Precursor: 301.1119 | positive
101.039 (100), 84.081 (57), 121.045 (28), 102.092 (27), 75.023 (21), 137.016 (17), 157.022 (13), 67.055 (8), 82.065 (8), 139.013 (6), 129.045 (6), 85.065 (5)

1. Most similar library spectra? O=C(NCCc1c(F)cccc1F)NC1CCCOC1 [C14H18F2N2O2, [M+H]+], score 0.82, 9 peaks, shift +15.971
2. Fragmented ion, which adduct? [M+H]+
3. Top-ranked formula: C14H18ClFN2O2
4. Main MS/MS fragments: 157.022 C8H7ClF+, 137.016 C8H6Cl+, 121.045 C8H6F+, 102.092 C5H12NO+, 101.039 C8H5+, 84.081 C5H10N+, 75.023 C6H3+, 67.055 C5H7+
5. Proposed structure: CC(NC(=O)N1CCCC1CO)c1c(F)cccc1Cl
6. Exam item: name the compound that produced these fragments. (2R)-N-[1-(2-chloro-6-fluorophenyl)ethyl]-2-(hydroxymethyl)pyrrolidine-1-carboxamide
7. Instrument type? Bruker timsTOF Pro 2
8. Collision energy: 60 eV
9. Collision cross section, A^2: 167.1
